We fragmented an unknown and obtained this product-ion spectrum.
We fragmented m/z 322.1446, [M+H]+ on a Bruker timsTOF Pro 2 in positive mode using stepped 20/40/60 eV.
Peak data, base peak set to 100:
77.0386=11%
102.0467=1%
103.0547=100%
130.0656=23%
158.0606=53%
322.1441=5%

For [M+H]+ the neutral molecule weighs 322.1446 - 1.0073 = 321.1373.
Searched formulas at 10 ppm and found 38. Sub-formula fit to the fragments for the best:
C13H19N7OS +0.4 ppm, 100%
C17H20FNO4 -1.0 ppm, 100%
C20H19NO3 +2.6 ppm, 100%
C15H20ClN5O +5.2 ppm, 100%
Candidate C20H19NO3 preferred (+2.6 ppm, RDBE 12); candidates such as C13H19N7OS achieve the same coverage only with more heteroatom kinds.
Observed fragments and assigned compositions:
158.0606 C10H8NO+, loss of C10H12O2
130.0656 C9H8N+, loss of C11H12O3
103.0547 C8H7+, loss of C12H13NO3
77.0386 C6H5+, loss of C14H15NO3; phenyl
Fragment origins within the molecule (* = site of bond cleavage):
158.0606 *Cc1coc(-c2ccccc2)n1
77.0386 *c1ccccc1
Confirmed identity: 4-{[4-(oxolan-3-yl)phenoxy]methyl}-2-phenyl-1,3-oxazole, C20H19NO3, O1CCC(c2ccc(OCc3coc(-c4ccccc4)n3)cc2)C1
